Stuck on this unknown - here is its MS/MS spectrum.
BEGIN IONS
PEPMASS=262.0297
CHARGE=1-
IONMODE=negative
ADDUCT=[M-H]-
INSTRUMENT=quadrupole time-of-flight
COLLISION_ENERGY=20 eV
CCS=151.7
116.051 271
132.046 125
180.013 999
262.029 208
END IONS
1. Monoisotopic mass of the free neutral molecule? 263.0365
2. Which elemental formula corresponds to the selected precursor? C11H8N3O3S-
3. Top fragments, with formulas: 180.013 C8H6NO2S-, 116.051 C8H6N-
4. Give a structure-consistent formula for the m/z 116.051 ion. C8H6N-
5. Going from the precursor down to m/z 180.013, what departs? C3H2N2O
6. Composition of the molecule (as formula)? C11H9N3O3S
7. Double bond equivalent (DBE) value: 9
8. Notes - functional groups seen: nitrile; sulfonamide; benzene ring
9. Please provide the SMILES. Cc1cc(C#N)ccc1S(=O)(=O)Nc1ccon1
